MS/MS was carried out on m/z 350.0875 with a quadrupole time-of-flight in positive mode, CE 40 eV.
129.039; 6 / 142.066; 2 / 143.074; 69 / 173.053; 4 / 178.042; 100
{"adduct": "[M+H]+", "formula": "C17H14ClF2N3O", "fragments": "129.039 C6H5F2N+", "smiles": "c1ccc(Cl)c2[nH]cc(CCNC(=O)C(F)(F)c3cccnc3)c12"}
